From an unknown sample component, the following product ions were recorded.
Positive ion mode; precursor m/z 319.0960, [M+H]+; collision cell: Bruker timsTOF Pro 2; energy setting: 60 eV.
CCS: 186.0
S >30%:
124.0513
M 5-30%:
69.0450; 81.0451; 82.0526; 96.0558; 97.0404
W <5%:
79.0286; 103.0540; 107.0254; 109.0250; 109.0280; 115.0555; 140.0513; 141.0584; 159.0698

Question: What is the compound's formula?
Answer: C15H15ClN4O2
Question: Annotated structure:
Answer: Cn1cc(NC(=O)C(=O)N2CCc3ccc(Cl)cc3C2)cn1
